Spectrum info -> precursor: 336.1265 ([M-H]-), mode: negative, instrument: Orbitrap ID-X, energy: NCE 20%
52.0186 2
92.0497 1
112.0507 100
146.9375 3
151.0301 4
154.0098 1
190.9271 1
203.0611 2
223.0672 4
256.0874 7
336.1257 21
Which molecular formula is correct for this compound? C15H17F2N5O2
Ion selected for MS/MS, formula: C15H16F2N5O2-
Annotate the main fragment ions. 112.0507 C4H6N3O-
Which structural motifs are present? methoxy; urea; benzene ring; pyrrolidine; aryl fluoride
Connectivity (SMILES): c1(NC(=O)N2CCC(n3cc(COC)nn3)C2)c(F)cccc1F
